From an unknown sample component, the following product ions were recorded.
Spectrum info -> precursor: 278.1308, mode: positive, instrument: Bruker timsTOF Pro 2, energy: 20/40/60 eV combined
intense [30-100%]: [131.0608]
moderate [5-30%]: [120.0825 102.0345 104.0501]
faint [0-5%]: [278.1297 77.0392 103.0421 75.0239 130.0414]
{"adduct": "[M+H]+", "formula": "C14H16FN3O2", "smiles": "N#Cc1ccc(NCC(=O)N2CC(OCCF)C2)cc1"}
